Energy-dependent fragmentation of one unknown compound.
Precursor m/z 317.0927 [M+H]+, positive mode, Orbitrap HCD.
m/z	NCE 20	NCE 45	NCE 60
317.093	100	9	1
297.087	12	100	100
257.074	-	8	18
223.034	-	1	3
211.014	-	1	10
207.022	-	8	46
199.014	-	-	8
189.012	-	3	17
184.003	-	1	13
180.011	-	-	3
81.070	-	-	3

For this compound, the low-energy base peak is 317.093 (C14H16F3N2OS+) and the high-energy base peak is 297.087 (C14H15F2N2OS+).
Assigned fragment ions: 297.087 C14H15F2N2OS+, 257.074 C14H13N2OS+, 184.003 C8H4F2NS+. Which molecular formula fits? C14H15F3N2OS. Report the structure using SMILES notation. OCC1CCN(c2nc3c(C(F)(F)F)cccc3s2)CC1.
